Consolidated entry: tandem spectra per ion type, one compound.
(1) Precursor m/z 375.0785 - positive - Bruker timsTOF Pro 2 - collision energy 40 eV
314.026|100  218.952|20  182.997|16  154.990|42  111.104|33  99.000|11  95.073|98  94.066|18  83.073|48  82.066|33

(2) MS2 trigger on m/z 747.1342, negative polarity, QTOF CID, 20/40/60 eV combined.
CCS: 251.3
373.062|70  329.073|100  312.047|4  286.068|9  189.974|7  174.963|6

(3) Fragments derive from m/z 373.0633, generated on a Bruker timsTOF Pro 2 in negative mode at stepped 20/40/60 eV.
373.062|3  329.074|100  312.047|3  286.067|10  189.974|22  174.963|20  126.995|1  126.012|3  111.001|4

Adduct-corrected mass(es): 374.0712 from 375.0785 as [M+H]+; 374.0707 from 747.1342 as [2M-H]-; 374.0706 from 373.0633 as [M-H]-.
From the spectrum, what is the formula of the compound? C15H19ClN2O5S
For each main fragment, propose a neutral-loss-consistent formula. from the [M-H]- precursor, 329.074 C14H18ClN2O3S-, 286.067 C13H17ClNO2S-, 189.974 C6H5ClNO2S-, 174.963 C6H4ClO2S-, 111.001 C6H4Cl-
Compound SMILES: NC(=O)CC1CCCN(S(=O)(=O)c2ccc(C(=O)O)c(Cl)c2)CC1
